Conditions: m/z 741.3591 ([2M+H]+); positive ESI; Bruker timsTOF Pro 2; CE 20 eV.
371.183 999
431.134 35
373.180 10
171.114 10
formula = C18H22N6O3
fragments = 371.183 C18H23N6O3+
rdbe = 11
smiles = C1CN(C(=O)OCC)CCN1Cc1nnc2n(C)c(=O)c3ccccc3n12
name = ethyl 4-({4-methyl-5-oxo-4H,5H-[1,2,4]triazolo[4,3-a]quinazolin-1-yl}methyl)piperazine-1-carboxylate
